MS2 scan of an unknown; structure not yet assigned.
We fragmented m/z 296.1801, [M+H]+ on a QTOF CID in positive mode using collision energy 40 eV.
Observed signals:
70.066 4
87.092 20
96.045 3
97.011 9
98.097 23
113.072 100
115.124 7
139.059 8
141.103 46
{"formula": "C15H25N3OS", "smiles": "CN(C)C1CCN(C(=O)NCC(C)(C)c2cccs2)C1", "name": "3-(dimethylamino)-N-[2-methyl-2-(thiophen-2-yl)propyl]pyrrolidine-1-carboxamide"}
